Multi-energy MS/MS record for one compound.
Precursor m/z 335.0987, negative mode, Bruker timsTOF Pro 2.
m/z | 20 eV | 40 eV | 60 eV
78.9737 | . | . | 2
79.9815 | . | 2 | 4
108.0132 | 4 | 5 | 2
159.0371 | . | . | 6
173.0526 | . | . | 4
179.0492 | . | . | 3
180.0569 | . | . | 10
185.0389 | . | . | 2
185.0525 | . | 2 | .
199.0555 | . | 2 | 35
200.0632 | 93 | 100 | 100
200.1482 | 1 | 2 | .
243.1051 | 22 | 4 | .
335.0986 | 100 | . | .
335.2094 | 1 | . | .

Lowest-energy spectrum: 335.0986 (C15H16FN4O2S-) on top. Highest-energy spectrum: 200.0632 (C11H7FN3-) on top.
Q: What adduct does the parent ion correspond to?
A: [M-H]-
Q: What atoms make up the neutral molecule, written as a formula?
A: C15H17FN4O2S
Q: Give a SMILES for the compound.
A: CCS(=O)(=O)NCCNc1c(C#N)cnc2c(C)cc(F)cc12
